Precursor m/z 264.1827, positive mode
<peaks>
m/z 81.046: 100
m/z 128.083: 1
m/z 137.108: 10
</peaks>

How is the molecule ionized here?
[M+H]+
Formula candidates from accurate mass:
C10H22FN5O2 (-1.3 ppm), C13H21N5O (+3.1 ppm), C11H26N3O2P (-3.2 ppm), C13H29NS2 (+4.9 ppm), C12H25NO5 (+8.2 ppm); 7 CHNOPSFCl formulas within 10 ppm
What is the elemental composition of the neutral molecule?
C13H21N5O
Identify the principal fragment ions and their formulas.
137.108 C8H13N2+, 81.046 C4H5N2+
Q: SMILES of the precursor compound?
CCCc1nnc(NCc2cnn(C(C)(C)C)c2)o1
Compound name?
N-[(1-tert-butyl-1H-pyrazol-4-yl)methyl]-5-propyl-1,3,4-oxadiazol-2-amine
MS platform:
Bruker timsTOF Pro 2
Collision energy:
40 eV
